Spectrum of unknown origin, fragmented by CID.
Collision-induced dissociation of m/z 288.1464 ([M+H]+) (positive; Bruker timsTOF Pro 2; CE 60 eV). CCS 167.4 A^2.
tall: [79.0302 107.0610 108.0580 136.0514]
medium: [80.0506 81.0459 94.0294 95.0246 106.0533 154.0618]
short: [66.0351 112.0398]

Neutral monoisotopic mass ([M+H]+): 288.1464 - 1.0073 = 287.1391 Da
Accurate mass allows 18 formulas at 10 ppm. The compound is C14H17N5O2 (+3.1 ppm, 9 rings plus double bonds).
Subformula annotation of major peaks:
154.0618 C6H8N3O2+, loss of C8H10N2
136.0514 C6H6N3O+, loss of C8H12N2O
108.0580 C5H6N3+, loss of C9H12N2O2
107.0610 C6H7N2+, loss of C8H11N3O2
106.0533 C6H6N2+, loss of C8H12N3O2
81.0459 C4H5N2+, loss of C10H13N3O2
79.0302 C4H3N2+, loss of C10H15N3O2
Rough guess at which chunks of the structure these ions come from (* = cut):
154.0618 *Nc1ncc(C(=O)O*)c(C)n1
136.0514 *Nc1ncc(C(*)=O)c(C)n1
107.0610 *C(C)c1cnccn1
106.0533 *C(C)c1cnccn1
Confirmed: n1ccncc1C(C)Nc1ncc(C(=O)OCC)c(C)n1 (C14H17N5O2).
